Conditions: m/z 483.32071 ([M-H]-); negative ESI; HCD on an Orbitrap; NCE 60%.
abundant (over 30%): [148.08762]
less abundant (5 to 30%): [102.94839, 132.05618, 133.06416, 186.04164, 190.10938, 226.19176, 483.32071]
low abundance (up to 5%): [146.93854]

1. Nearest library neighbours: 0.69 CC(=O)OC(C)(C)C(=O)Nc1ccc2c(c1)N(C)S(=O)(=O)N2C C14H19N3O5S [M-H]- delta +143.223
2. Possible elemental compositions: C22H49N2O7P (+0.5 ppm), C25H40N8O2 (+1.2 ppm), C21H48N4O6S (-3.0 ppm), C22H46F2N4O3S (+4.4 ppm), C21H46ClFN6O3 (-5.0 ppm); 33 CHNOPSFCl formulas within 5 ppm
3. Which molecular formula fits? C25H40N8O2
4. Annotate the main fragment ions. 226.19176 C12H24N3O-; 190.10938 C9H12N5-; 148.08762 C8H10N3-
5. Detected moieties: amide; lactam; secondary amine; pyrazole
6. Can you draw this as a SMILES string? CC(=O)NC1CC(NC(C)(C)C)CCC1N1CCC(Nc2ncnc3cc(C(C)(C)C)nn23)C1=O
